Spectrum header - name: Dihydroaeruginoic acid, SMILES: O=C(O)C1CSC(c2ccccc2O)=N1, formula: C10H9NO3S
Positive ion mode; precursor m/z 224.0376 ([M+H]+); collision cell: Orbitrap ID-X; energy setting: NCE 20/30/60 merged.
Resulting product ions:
57.9869:3 58.9947:84 65.0382:3 86.9897:8 92.0491:10 105.0003:6 120.0442:88 150.0368:8 178.0320:57 224.0375:100
